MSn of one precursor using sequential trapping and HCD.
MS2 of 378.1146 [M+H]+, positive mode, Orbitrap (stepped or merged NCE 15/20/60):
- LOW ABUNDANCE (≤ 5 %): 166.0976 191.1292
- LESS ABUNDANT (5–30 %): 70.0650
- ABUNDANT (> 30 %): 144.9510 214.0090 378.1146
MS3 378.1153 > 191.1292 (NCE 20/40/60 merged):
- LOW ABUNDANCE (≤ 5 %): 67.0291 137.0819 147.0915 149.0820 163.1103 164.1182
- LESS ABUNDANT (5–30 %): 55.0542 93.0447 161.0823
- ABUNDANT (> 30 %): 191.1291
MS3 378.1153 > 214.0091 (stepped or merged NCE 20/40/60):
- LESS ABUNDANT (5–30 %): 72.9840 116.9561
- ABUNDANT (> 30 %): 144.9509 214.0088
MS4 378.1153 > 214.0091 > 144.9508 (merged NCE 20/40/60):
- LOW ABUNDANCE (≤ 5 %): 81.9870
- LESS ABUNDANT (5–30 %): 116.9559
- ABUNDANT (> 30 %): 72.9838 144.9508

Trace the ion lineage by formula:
C17H21ClN5OS+ -(C7H6ClNOS)-> C10H15N4+
C17H21ClN5OS+ -(C8H12N4)-> C9H9ClNOS+ -(C4H7N)-> C5H2ClOS+
1. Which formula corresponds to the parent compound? C17H20ClN5OS
2. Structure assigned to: 1-(5-CHLOROTHIOPHENE-2-CARBONYL)-4-{2-ETHYL-2H,3H-IMIDAZO[1,2-C]PYRIMIDIN-7-YL}PIPERAZINE
3. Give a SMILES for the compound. CCC1CN2C=NC(N3CCN(C(=O)c4ccc(Cl)s4)CC3)=CC2=N1
